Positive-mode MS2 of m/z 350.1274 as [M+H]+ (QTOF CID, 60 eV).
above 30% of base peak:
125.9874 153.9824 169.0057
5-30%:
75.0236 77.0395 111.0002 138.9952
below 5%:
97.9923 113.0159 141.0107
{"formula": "C17H20ClN3O3", "smiles": "COc1cccc(Cl)c1C(=O)NC1CCC(Cc2nnc(C)o2)C1", "name": "2-chloro-6-methoxy-N-[(1S,3R)-3-[(5-methyl-1,3,4-oxadiazol-2-yl)methyl]cyclopentyl]benzamide"}
